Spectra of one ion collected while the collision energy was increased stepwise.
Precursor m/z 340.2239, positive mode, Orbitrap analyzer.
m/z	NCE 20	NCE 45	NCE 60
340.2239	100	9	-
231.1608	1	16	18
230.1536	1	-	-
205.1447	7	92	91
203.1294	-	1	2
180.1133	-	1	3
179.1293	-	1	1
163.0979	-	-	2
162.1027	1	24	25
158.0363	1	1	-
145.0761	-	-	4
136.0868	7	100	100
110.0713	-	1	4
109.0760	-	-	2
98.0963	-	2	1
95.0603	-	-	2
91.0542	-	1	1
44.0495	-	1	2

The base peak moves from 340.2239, C18H26N7+, at the lowest energy to 136.0868, C7H10N3+, at the highest.
adduct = [M+H]+
fragments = 231.1608 C13H19N4+; 205.1447 C11H17N4+; 162.1027 C9H12N3+; 136.0868 C7H10N3+
formula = C18H25N7
smiles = Cc1ccc(N2CCN(c3nc(C)cc(N4CCCC4)n3)CC2)nn1
